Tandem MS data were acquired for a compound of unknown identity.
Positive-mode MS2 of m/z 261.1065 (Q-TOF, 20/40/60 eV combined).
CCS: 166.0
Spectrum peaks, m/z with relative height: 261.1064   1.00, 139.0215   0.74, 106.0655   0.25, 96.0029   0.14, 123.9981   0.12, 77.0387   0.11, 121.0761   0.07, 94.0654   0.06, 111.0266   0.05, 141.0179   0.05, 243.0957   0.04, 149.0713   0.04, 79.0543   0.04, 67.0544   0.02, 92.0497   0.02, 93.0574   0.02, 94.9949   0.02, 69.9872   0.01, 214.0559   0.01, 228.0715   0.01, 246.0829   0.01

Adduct [M+H]+ -> M = 261.1065 - 1.0073 = 260.0992 Da
Within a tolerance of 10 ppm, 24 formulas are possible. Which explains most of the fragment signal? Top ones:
C11H17FN2O2S -1.0 ppm, 93%
C14H16N2OS +3.4 ppm, 96%
C11H20N2OS2 -9.5 ppm, 91%
With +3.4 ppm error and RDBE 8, C14H16N2OS fits the fragments better than the alternatives.
Can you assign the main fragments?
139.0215 C7H7OS+, loss of C7H10N2
123.9981 C6H4OS+, loss of C8H13N2
106.0655 C7H8N+, loss of C7H9NOS
96.0029 C5H4S+, loss of C9H13N2O
77.0387 C6H5+, loss of C8H12N2OS
Structural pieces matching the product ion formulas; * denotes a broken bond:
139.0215 *C(=O)c1ccc(CC)s1
123.9981 *Cc1ccc(C(*)=O)s1
106.0655 *Cc1ccc(C)nc1
96.0029 *Cc1ccc(*)s1
This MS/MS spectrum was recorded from CCc1ccc(C(=O)NCc2ccc(C)nc2)s1, which has the formula C14H16N2OS.
